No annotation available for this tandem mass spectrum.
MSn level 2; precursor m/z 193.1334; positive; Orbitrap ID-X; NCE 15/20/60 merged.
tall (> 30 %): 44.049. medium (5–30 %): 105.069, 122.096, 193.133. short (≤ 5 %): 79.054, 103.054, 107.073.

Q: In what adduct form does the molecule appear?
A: [M+H]+
Q: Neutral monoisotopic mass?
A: 192.1263
Q: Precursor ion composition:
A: C11H17N2O+
Q: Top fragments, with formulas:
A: 122.096 C8H12N+; 105.069 C8H9+; 44.049 C2H6N+
Q: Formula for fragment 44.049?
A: C2H6N+
Q: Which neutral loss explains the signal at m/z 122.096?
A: C3H5NO
Q: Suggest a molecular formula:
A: C11H16N2O
Q: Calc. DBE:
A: 5
Q: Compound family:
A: Benzenoids > Benzene and substituted derivatives > Xylenes
Q: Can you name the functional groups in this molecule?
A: amide, primary amine, benzene ring
Q: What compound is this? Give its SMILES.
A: Cc1cccc(C)c1NC(=O)C(C)N
Q: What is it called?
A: tocainide
